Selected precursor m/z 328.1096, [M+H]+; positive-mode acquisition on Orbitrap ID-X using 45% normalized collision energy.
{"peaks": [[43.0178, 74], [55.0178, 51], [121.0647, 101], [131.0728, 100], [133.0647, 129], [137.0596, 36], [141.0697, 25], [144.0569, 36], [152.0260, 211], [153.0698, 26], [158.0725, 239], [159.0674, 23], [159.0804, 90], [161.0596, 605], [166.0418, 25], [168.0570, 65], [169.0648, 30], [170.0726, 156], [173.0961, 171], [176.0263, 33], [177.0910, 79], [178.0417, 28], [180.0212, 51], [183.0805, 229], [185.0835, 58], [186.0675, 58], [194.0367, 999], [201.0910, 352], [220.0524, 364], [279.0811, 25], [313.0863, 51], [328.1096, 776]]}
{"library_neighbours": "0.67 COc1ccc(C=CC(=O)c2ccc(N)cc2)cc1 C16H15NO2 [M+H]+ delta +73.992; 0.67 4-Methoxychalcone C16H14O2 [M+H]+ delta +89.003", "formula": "C19H18ClNO2", "groups": "ketone, methoxy, aniline nitrogen, benzene ring, aryl chloride", "smiles": "COc1ccc(C2CC(=O)C=C(Nc3ccc(Cl)cc3)C2)cc1", "name": "3-(4-chloroanilino)-5-(4-methoxyphenyl)-2-cyclohexen-1-one"}
